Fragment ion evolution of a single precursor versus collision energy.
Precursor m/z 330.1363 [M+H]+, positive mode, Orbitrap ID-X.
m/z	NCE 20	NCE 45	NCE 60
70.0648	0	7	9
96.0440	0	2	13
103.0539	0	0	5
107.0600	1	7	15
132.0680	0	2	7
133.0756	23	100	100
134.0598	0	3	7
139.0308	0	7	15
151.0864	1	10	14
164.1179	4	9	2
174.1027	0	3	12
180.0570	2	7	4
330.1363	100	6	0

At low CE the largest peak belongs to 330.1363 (C18H21ClN3O+); by high CE, 133.0756 (C8H9N2+) is largest.
1. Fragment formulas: 174.1027 C10H12N3+, 139.0308 C8H8Cl+, 133.0756 C8H9N2+, 107.0600 C6H7N2+, 96.0440 C5H6NO+
2. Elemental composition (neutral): C18H20ClN3O
3. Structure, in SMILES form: CN(C(=O)CCc1cccc(Cl)c1)C1CN(c2ccccn2)C1
